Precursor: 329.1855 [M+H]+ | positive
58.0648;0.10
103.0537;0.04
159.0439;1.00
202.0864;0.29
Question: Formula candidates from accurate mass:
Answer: C17H26F2N2S (-0.8 ppm), C14H25ClN6O (+1.2 ppm), C19H24N2O3 (-1.4 ppm), C19H27ClF2 (+3.9 ppm); 19 CHNOPSFCl formulas within 5 ppm
Question: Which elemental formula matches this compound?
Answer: C19H24N2O3
Question: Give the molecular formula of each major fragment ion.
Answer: 202.0864 C12H12NO2+; 159.0439 C10H7O2+; 103.0537 C8H7+; 58.0648 C3H8N+
Question: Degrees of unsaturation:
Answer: 9
Question: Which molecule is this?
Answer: (8-ethyl-1-oxa-4,8-diazaspiro[4.5]dec-4-yl)(3-methyl-1-benzofuran-2-yl)methanone
Question: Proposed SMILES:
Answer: C1CN(CC)CCC12OCCN2C(=O)c1oc2ccccc2c1C
Question: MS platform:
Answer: Orbitrap ID-X
Question: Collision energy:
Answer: 60% (normalized)
